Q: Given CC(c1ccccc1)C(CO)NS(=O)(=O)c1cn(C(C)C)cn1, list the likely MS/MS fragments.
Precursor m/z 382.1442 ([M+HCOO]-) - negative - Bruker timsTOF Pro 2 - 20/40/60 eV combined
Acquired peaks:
# M/Z Abund label
109.076 47 C6H9N2-
146.002 48 C3H4N3O2S-
173.040 408
188.047 62
188.053 71
188.056 36
230.059 33 C8H12N3O3S-
336.139 999 C16H22N3O3S-
CCS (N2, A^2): 189.9
